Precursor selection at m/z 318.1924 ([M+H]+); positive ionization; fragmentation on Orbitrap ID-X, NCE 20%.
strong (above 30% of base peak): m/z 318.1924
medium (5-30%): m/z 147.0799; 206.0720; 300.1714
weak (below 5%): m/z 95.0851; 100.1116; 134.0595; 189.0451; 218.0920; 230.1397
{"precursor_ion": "C16H24N5O2+", "formula": "C16H23N5O2", "rdbe": "8", "smiles": "CC(C)OCC(=O)Nc1c(-c2cnn(C)c2)nc2n1CCCC2"}
